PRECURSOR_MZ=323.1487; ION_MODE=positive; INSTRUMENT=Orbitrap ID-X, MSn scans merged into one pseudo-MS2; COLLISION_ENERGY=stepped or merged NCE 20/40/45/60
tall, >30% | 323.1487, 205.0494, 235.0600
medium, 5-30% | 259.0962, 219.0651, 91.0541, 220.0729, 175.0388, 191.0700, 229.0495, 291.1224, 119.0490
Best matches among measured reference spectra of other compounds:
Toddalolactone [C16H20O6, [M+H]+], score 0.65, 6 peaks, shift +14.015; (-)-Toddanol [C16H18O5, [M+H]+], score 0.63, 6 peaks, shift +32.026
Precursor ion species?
[M+H]+
Candidate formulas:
C17H22O6 (-0.7 ppm), C11H23FN6S2 (+1.4 ppm), C13H19ClN8 (-2.2 ppm), C15H22ClF3N2 (-2.9 ppm), C12H22F4O5 (+3.4 ppm); 20 CHNOPSFCl formulas within 5 ppm
MolecularFormula:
C17H22O6
Indicative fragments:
91.0541 = benzyl/tropylium
Compound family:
Phenylpropanoids and polyketides > Coumarins and derivatives
Biosynthetic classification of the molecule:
Shikimates and Phenylpropanoids; Coumarins
Record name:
6-[(2S)-2-hydroxy-3-methoxy-3-methylbutyl]-5,7-dimethoxychromen-2-one
Report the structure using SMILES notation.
COc1cc2oc(=O)ccc2c(OC)c1CC(O)C(C)(C)OC
Known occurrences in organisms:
Toddalia asiatica
